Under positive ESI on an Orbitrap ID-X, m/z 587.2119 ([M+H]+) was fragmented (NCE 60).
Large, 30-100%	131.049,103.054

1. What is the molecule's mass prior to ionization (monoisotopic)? 586.2050
2. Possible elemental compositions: C17H37Cl2FN8O9 (+0.3 ppm), C30H34O12 (-0.7 ppm), C20H37ClFN8O5PS (+4.9 ppm); 354 CHNOPSFCl formulas within 5 ppm
3. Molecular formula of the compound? C30H34O12
4. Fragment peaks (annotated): 131.049 C9H7O+, 103.054 C8H7+
5. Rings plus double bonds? 14
6. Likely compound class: Cinnamic acid esters
7. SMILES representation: CC1OC(OCC2OC(OC(=O)C=Cc3ccccc3)C(O)C(O)C2O)C(OC(=O)C=Cc2ccccc2)C(O)C1O
